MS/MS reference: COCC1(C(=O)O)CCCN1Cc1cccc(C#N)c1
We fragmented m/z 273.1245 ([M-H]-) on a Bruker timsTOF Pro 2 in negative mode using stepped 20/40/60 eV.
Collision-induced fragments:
strong (>30%): 197.108 [C13H13N2-] 102.036 [C7H4N-] 273.125 [C15H17N2O3-]
medium (5-30%): 116.051 [C8H6N-] 241.099 [C14H13N2O2-] 223.089 [C14H11N2O-]
weak (<5%): 115.042 [C8H5N-]
CCS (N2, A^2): 167.6
